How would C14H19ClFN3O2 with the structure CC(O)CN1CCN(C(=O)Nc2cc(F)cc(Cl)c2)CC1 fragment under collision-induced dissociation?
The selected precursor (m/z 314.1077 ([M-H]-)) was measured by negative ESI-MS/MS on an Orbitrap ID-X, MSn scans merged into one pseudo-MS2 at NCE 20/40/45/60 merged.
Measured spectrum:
1) 41.998:5 (CNO-)
2) 50.003:5 (C3N-)
3) 65.998:13 (C3NO-)
4) 86.004:27 (C6N-)
5) 88.019:6 (C6H2N-)
6) 106.010:15 (C6HFN-)
7) 108.026:3 (C6H3FN-)
8) 113.999:8
9) 134.005:29 (C7HFNO-)
10) 144.002:56 (C6H4ClFN-)
11) 169.981:100 (C7H2ClFNO-)
12) 314.108:70 (C14H18ClFN3O2-)
